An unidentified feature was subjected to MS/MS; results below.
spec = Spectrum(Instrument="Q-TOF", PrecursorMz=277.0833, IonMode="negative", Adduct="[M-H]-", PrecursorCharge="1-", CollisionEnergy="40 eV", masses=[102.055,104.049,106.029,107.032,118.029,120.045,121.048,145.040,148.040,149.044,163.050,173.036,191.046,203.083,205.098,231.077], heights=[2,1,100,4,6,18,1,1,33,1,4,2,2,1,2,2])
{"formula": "C13H14N2O5", "smiles": "O=C(O)CCCNC(=O)c1ccc2c(c1)OCC(=O)N2"}
